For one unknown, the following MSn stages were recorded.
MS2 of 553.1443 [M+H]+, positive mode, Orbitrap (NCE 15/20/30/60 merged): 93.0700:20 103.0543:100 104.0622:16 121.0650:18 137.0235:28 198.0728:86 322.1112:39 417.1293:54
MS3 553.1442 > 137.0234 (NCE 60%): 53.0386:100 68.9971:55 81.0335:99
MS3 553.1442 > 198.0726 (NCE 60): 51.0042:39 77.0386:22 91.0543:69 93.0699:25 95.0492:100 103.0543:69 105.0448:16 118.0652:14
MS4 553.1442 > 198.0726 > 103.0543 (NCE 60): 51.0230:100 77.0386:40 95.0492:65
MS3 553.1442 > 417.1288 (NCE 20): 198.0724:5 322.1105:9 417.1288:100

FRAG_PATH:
C28H24ClF2N4O4+ -(C21H19ClF2N4O)-> C7H5O3+
C28H24ClF2N4O4+ -(C18H14ClN3O3)-> C10H10F2NO+ -(C2H3F2NO)-> C8H7+
C28H24ClF2N4O4+ -(C7H4O3)-> C21H20ClF2N4O+
{"formula": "C28H23ClF2N4O4", "smiles": "Cc1cnc(Cl)nc1-c1ccc(N(Cc2ccc(CNC(=O)C(F)F)cc2)C(=O)c2ccc(O)cc2O)cc1"}
